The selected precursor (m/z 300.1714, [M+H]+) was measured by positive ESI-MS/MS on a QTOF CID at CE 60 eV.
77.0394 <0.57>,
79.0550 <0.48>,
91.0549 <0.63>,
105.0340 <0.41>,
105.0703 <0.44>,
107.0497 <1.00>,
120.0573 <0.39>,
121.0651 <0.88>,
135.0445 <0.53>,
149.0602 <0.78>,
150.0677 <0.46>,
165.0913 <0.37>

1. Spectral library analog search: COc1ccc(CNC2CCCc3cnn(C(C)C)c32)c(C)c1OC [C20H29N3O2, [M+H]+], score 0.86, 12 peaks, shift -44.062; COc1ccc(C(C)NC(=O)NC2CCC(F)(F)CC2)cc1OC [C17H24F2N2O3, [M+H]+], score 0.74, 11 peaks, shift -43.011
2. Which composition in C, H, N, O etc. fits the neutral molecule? C17H21N3O2
3. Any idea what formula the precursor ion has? C17H22N3O2+
4. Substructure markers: 121.0651 = methoxybenzyl, 107.0497 = hydroxybenzyl, 91.0549 = benzyl/tropylium, 77.0394 = phenyl
5. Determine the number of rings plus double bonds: 9
6. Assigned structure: Cc1c(CNc2ncnc3c2CCC3)ccc(OC)c1OC
